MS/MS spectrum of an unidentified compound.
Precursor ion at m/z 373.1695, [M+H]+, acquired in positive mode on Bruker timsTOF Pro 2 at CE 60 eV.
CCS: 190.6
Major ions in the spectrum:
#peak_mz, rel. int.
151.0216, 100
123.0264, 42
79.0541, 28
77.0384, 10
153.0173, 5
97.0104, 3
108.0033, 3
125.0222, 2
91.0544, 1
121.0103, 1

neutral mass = 372.1620
precursor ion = C19H25N4O2S+
fragments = 151.0216 C8H7OS+, 123.0264 C7H7S+, 108.0033 C6H4S+, 79.0541 C6H7+, 77.0384 C6H5+
diagnostic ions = 77.0384 = phenyl
formula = C19H24N4O2S
rdbe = 10
groups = amide, thioether, benzene ring, piperidine, pyrazole
name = N,N-dimethyl-3-{1-[4-(methylsulfanyl)benzoyl]piperidin-3-yl}-1H-pyrazole-4-carboxamide
smiles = CSc1ccc(C(=O)N2CCCC(c3n[nH]cc3C(=O)N(C)C)C2)cc1
